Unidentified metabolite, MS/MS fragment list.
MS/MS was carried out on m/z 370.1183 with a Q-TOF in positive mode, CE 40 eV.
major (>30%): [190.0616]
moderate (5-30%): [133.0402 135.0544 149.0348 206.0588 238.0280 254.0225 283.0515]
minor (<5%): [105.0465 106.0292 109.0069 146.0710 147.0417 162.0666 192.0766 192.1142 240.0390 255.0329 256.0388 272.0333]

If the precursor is [M+H]+, then M = 370.1183 - 1.0073 = 369.1110 Da.
Filtering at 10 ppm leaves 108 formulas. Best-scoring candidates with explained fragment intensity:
C22H15N3O3 -0.9 ppm, 100%
C14H19N5O5S +0.9 ppm, 99%
C16H16N7O2P +1.9 ppm, 100%
C17H15F4N3O2 +2.7 ppm, 98%
C15H12FN9O2 +3.3 ppm, 100%
C14H19N5O5S or C22H15N3O3? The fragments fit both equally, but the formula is C14H19N5O5S (+0.9 ppm, RDBE 8).
Top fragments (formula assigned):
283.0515 C10H11N4O4S+, loss of C4H9NO
254.0225 C9H8N3O4S+, loss of C5H12N2O
238.0280 C9H8N3O3S+, loss of C5H12N2O2
190.0616 C9H8N3O2+, loss of C5H12N2O3S
109.0069 CH5N2O2S+, loss of C13H15N3O3
Assigned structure CC(C)NC(=O)CNS(=O)(=O)c1cnc2c(c1)c(=O)n(C)c(=O)n2C; molecular formula C14H19N5O5S.
